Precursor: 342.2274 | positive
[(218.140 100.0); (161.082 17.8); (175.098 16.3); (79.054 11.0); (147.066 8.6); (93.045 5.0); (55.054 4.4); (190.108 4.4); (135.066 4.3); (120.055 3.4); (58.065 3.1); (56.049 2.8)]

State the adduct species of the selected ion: [M+H]+
Which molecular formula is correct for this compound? C19H27N5O
Identify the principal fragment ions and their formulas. 218.140 C11H16N5+, 175.098 C9H11N4+, 161.082 C8H9N4+
Functional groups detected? amide, pyridine
Predicted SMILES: C1CCN(C(=O)CCC2CCCC2)CCN1c1nnc2ccccn12
Compound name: 3-CYCLOPENTYL-1-(4-{[1,2,4]TRIAZOLO[4,3-A]PYRIDIN-3-YL}-1,4-DIAZEPAN-1-YL)PROPAN-1-ONE
Instrument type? Orbitrap ID-X
CE: 60% (normalized)
